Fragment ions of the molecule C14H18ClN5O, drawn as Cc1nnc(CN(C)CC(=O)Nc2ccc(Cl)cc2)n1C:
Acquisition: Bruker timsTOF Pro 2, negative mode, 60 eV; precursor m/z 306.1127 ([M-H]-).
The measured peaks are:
m/e = 95.0484, 96.0572, 107.0350, 126.0111, 151.0065, 166.0031, 166.0071
RA = 17, 2, 3, 100, 3, 3, 25
assignment = -, C4H6N3-, -, C6H5ClN-, C7H4ClN2-, -, C8H5ClNO-
Ion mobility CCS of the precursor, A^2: 176.4
